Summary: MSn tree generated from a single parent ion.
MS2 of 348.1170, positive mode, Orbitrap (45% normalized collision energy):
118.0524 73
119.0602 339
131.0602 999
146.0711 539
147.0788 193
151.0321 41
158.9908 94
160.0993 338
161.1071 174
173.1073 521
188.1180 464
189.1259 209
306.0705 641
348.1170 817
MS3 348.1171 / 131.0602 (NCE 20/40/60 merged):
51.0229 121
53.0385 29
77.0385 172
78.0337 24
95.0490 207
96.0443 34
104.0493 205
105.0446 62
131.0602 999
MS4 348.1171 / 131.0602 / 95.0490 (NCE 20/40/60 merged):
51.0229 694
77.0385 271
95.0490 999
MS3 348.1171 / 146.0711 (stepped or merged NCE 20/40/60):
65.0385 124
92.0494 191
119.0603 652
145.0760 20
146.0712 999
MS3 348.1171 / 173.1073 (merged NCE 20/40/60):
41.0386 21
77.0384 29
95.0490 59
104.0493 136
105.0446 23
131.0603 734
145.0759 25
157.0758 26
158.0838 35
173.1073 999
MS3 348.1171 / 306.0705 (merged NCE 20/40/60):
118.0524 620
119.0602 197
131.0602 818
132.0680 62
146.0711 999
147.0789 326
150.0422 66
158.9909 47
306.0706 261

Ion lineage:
C17H19FN3O2S+, minus C9H12FNO2S gives C8H7N2+
C17H19FN3O2S+, minus C9H11FO2S gives C8H8N3+
C17H19FN3O2S+, minus C6H6FNO2S gives C11H13N2+
C17H19FN3O2S+, minus C3H6 gives C14H13FN3O2S+
Question: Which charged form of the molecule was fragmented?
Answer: [M+H]+
Question: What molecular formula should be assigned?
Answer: C17H18FN3O2S
Question: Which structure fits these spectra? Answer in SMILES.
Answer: CCCn1cnc2cc(CNS(=O)(=O)c3ccc(F)cc3)ccc21
Question: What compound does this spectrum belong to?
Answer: 4-FLUORO-N-[(1-PROPYL-1H-1,3-BENZODIAZOL-5-YL)METHYL]BENZENE-1-SULFONAMIDE
